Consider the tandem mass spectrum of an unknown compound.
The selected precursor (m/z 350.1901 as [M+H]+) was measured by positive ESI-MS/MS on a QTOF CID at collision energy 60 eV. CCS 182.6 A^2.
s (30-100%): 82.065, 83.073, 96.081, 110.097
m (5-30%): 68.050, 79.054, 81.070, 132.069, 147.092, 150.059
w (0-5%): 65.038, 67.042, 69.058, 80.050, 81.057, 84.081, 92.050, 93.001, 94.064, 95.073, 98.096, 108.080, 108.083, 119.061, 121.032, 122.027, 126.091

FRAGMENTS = 150.059 C5H12NO2S+; 147.092 C9H11N2+; 132.069 C8H8N2+; 110.097 C7H12N+; 96.081 C6H10N+; 83.073 C5H9N+; 82.065 C5H8N+; 68.050 C4H6N+
FORMULA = C18H27N3O2S
RDBE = 7
GROUPS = tertiary amine, benzene ring, piperidine, imidazole
SMILES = CCc1nc2ccccc2n1C1CCN(CCS(=O)(=O)CC)CC1
